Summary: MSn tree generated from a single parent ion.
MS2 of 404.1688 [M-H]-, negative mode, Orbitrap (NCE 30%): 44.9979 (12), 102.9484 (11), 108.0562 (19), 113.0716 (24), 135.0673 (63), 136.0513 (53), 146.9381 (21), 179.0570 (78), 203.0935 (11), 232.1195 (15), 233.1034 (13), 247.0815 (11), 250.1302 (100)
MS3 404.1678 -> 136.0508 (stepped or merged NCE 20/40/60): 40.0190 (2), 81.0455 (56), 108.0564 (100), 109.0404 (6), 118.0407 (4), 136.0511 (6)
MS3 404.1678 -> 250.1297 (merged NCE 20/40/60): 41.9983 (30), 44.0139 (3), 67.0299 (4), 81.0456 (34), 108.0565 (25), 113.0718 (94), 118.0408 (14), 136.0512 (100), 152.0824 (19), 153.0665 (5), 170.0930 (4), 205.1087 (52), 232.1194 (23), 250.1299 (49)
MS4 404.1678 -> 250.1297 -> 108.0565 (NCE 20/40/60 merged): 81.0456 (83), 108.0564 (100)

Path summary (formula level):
C17H22N7O5- -(C11H16N4O4)-> C6H6N3O-
C17H22N7O5- -(C6H6N2O3)-> C11H16N5O2- -(C6H10N2O2)-> C5H6N3-
Determine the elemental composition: C17H23N7O5. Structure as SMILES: CN1C(=O)CC(C(=O)NC(Cc2cnc[nH]2)C(=O)N2CCCC2C(N)=O)NC1=O. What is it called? Taltirelin.
